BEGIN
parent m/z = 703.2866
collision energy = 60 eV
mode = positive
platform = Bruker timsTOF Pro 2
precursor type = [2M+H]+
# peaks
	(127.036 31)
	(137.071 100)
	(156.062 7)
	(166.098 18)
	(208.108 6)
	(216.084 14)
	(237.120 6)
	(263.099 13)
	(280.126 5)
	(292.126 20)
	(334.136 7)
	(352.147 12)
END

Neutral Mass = 351.1394
Formula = C17H19F2N3O3
Rdbe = 9
Groups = carboxylic acid, amide, benzene ring, pyrazole, aryl fluoride
Smiles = CC(C)c1cc(C(=O)N(CCC(=O)O)Cc2cccc(F)c2F)n[nH]1
